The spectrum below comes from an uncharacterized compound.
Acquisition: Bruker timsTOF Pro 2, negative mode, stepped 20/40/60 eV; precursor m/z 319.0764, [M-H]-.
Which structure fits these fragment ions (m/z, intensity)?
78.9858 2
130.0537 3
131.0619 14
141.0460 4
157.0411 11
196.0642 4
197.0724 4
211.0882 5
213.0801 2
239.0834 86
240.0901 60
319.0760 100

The [M-H]- assignment implies a neutral mass of 319.0764 + 1.0073 = 320.0837 Da.
Mass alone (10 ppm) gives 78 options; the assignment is C15H16N2O4S, error +1.9 ppm, RDBE 9.
Fragments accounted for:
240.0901 C14H12N2O2-, loss of CH3O2S
239.0834 C14H11N2O2-, loss of CH4O2S
211.0882 C13H11N2O-, loss of C2H4O3S
197.0724 C12H9N2O-, loss of C3H6O3S
157.0411 C9H5N2O-, loss of C6H10O3S
141.0460 C9H5N2-, loss of C6H10O4S
131.0619 C8H7N2-, loss of C7H8O4S
What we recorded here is N-(1-methanesulfonyl-2,3-dihydro-1H-indol-4-yl)-2-methylfuran-3-carboxamide, with formula C15H16N2O4S and SMILES c12cccc(NC(=O)c3ccoc3C)c1CCN2S(C)(=O)=O.
